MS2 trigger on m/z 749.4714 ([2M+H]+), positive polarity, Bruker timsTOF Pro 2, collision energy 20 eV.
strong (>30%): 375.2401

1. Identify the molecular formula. C20H30N4O3
2. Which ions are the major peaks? 375.2401 C20H31N4O3+
